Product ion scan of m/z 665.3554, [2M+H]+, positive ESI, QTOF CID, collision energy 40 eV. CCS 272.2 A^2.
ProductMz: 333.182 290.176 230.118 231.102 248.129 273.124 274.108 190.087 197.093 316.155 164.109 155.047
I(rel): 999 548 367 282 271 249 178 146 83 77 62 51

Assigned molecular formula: C18H24N2O4. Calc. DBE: 8. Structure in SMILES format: CCCOc1ccc(C2NC(=O)NC(C)=C2C(=O)OC(C)C)cc1.
